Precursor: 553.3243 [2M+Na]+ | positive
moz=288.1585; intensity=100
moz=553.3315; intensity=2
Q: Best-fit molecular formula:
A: C15H23NO3
Q: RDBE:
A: 5
Q: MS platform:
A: Bruker timsTOF Pro 2
Q: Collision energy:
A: 20/40/60 eV combined
Q: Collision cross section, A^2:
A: 239.3
